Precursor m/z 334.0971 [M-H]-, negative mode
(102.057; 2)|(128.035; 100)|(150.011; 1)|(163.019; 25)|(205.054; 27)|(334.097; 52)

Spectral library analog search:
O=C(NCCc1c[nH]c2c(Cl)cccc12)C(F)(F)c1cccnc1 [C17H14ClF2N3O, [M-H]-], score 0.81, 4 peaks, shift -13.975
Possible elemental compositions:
C10H22FNO8S (-1.9 ppm), C16H18ClN3O3 (+2.1 ppm), C13H25Cl2F2NS (-2.7 ppm), C14H20ClF2N3S (+2.8 ppm), C16H18ClF4N (-6.0 ppm); 75 CHNOPSFCl formulas within 10 ppm
Which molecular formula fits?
C16H18ClN3O3
Which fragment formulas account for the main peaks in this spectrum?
205.054 C11H10ClN2-; 128.035 C5H6NO3-
Tentative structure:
CC(CNC(=O)N1CCn2c(cc3ccc(Cl)cc32)C1)C(=O)O
Which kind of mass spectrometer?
Bruker timsTOF Pro 2
Collision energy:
20/40/60 eV combined
Collision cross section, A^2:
185.1
